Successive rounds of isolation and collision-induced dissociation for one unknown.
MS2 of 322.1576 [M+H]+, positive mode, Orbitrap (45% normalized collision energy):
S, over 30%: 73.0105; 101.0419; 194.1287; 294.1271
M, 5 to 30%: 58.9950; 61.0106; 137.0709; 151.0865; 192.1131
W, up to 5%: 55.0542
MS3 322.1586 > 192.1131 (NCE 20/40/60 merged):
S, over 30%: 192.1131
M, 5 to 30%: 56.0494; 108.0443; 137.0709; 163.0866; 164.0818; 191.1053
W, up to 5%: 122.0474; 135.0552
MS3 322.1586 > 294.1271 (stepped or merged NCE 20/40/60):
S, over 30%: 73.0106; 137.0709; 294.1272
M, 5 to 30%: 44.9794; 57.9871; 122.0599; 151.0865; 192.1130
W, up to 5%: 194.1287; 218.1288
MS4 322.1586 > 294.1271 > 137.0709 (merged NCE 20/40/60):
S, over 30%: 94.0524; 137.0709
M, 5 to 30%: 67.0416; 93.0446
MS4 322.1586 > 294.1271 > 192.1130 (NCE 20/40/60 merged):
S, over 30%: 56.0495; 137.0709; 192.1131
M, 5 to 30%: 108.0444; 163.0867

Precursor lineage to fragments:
C16H24N3O2S+ -(C6H10OS)-> C10H14N3O+
C16H24N3O2S+ -(C2H4)-> C14H20N3O2S+ -(C7H11NOS)-> C7H9N2O+
C16H24N3O2S+ -(C2H4)-> C14H20N3O2S+ -(C4H6OS)-> C10H14N3O+
MolecularFormula:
C16H23N3O2S
Deduced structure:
COc1cncc(N2CCN(C(=O)C3(SC)CCC3)CC2)c1
